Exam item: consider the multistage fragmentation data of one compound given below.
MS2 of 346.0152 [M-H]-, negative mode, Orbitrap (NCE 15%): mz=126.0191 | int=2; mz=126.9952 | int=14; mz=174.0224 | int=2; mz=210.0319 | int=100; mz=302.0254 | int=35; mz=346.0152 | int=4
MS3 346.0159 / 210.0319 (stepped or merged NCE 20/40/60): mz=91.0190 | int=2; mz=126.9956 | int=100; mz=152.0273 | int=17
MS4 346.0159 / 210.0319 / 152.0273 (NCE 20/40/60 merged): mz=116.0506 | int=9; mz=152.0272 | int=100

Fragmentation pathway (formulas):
C13H13ClNO6S-, minus C3H4O4S gives C10H9ClNO2-, minus C2H2O2 gives C8H7ClN-
Question: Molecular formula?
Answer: C13H14ClNO6S
Question: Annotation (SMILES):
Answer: C(=O)(O)C1CS(=O)(=O)CCN1C(=O)COc1ccccc1Cl
